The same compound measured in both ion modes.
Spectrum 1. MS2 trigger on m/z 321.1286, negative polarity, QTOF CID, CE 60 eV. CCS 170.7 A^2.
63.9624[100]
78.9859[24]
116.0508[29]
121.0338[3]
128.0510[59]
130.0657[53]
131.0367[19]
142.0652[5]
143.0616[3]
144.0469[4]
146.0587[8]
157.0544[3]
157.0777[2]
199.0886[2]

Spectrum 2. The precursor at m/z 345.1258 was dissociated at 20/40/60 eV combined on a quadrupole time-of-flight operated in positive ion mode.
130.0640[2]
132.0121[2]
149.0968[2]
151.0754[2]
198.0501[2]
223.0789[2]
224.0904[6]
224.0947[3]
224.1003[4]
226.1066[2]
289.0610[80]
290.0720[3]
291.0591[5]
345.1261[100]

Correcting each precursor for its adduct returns 322.1359 from 321.1286 as [M-H]-; 322.1366 from 345.1258 as [M+Na]+.
{"formula": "C16H22N2O3S", "fragments": "from the [M-H]- precursor, 130.0657 C9H8N-; 128.0510 C9H6N-; 116.0508 C8H6N-; 78.9859 CH3O2S-; 63.9624 O2S-", "smiles": "CC(C)(C)S(=O)(=O)CCNC(=O)Cc1c[nH]c2ccccc12"}
